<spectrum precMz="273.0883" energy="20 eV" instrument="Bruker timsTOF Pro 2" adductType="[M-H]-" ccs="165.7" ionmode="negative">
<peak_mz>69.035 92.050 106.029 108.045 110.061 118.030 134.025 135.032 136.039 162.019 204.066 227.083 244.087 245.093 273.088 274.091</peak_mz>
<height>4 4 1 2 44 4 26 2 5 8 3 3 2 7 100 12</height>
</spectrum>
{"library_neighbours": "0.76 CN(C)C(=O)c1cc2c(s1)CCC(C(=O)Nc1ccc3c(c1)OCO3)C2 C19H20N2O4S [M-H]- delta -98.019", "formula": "C14H14N2O4", "precursor_ion": "C14H13N2O4-", "fragments": "162.019 C8H4NO3-; 134.025 C7H4NO2-; 110.061 C6H8NO-", "groups": "amide, benzene ring", "smiles": "Cc1noc(C)c1CC(=O)Nc1ccc2c(c1)OCO2"}
